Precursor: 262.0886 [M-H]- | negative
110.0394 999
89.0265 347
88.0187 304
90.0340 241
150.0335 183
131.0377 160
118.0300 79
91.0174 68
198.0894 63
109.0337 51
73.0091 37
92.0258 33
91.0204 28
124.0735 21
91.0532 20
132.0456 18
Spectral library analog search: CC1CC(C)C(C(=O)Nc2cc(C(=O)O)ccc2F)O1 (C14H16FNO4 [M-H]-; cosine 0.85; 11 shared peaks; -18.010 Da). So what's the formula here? C14H14FNO3. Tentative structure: O=C(CC1C=CCC1)Nc1cc(C(=O)O)ccc1F. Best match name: 3-[2-(cyclopent-2-en-1-yl)acetamido]-4-fluorobenzoic acid. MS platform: Bruker timsTOF Pro 2. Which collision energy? 60 eV. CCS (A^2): 175.0.
